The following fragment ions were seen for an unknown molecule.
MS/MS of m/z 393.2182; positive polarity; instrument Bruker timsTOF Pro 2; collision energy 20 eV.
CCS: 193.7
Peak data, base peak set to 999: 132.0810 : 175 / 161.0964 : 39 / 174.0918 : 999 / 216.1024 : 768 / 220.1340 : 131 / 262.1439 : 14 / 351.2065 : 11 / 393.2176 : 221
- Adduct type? [M+H]+
- Neutral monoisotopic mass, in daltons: 392.2100
- Proposed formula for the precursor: C24H29N2O3+
- Major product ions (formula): 220.1340 C13H18NO2+; 216.1024 C13H14NO2+; 174.0918 C11H12NO+; 161.0964 C11H13O+; 132.0810 C9H10N+
- Give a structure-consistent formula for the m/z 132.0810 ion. C9H10N+
- The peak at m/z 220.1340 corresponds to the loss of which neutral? C11H11NO
- Which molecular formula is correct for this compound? C24H28N2O3
- how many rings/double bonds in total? 12
- Substructures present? amide, methoxy, benzene ring
- Write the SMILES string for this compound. COc1cccc(C2(CNC(=O)CC3c4ccccc4CCN3C(C)=O)CC2)c1
- State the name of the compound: 2-(2-acetyl-1,2,3,4-tetrahydroisoquinolin-1-yl)-N-{[1-(3-methoxyphenyl)cyclopropyl]methyl}acetamide
